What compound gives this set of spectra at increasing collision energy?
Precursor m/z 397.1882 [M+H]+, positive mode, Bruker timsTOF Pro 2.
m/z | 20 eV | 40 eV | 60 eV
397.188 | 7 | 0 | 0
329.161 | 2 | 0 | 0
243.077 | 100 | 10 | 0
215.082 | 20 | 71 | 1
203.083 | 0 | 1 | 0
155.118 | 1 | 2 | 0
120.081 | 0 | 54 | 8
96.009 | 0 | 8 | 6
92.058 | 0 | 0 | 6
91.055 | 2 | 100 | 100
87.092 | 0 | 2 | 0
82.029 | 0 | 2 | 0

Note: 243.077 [C13H11N2O3+] is the top peak at low CE, replaced by 91.055 [C7H7+] once the energy is high.
{"formula": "C21H24N4O4", "smiles": "O=C(Cn1c(=O)ccn(Cc2ccccc2)c1=O)N1CCN(C(=O)C2CC2)CC1"}
